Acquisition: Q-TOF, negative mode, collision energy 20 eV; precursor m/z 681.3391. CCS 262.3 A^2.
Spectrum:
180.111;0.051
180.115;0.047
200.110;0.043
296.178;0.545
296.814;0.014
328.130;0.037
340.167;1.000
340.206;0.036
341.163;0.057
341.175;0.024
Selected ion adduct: [2M-H]-
Formula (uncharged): C19H23N3O3
Any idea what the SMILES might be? n1c(C)cc(C)n1C(C)CC(=O)NC1CC(C(=O)O)c2ccccc21
What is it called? 3-[3-(3,5-dimethyl-1H-pyrazol-1-yl)butanamido]-2,3-dihydro-1H-indene-1-carboxylic acid
